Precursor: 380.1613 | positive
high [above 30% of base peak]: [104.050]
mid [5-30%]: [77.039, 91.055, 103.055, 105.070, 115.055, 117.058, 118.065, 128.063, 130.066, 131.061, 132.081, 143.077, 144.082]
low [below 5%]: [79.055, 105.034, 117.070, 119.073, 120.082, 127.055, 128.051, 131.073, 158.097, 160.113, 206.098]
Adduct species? [M+H]+
Exact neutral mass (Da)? 379.1532
Formula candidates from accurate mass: C21H21N3O4 (+2.2 ppm), C20H26ClNO4 (-2.7 ppm), C11H28ClFN5O4P (-3.0 ppm), C12H27ClFN3O7 (+4.9 ppm); 93 CHNOPSFCl formulas within 10 ppm
Composition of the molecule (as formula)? C21H21N3O4
Label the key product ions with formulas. 104.050 C7H6N+; 91.055 C7H7+; 77.039 C6H5+
Loss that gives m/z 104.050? C14H16N2O4
Resolved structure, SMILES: CC1CN(C(=O)Cn2nc(-c3ccccc3)oc2=O)CC(c2ccccc2)O1
Identify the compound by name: 3-[2-(2-methyl-6-phenylmorpholin-4-yl)-2-oxoethyl]-5-phenyl-2,3-dihydro-1,3,4-oxadiazol-2-one
MS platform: Bruker timsTOF Pro 2
Which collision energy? 60 eV
CCS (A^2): 197.0
